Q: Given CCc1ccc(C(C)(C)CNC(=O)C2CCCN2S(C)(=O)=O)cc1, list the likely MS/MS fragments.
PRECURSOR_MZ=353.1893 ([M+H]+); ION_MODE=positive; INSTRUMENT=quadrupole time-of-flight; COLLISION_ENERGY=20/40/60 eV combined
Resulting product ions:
# BIG PEAKS (>30%)
148.0433	119.0859	70.0657
# MID-SIZE PEAKS (5-30%)
353.1898	247.1114	193.0645	161.1329	91.0547
# SMALL PEAKS (<5%)
133.1015	117.0703	105.0702	104.0623
CCS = 183.2
